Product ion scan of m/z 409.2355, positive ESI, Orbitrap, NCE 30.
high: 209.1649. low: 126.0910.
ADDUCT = [M+H]+
NEUTRAL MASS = 408.2274
CANDIDATE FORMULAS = C19H37O7P (+1.3 ppm), C13H30FN10O2P (+1.8 ppm), C22H28N6O2 (+2.1 ppm); 38 CHNOPSFCl formulas within 5 ppm
FORMULA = C22H28N6O2
PRECURSOR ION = C22H29N6O2+
FRAGMENTS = 209.1649 C12H21N2O+
RDBE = 12
SMILES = Cn1c(=O)c2ccccc2n2c(CN3CCC(C(=O)N4CCCCC4)CC3)nnc12
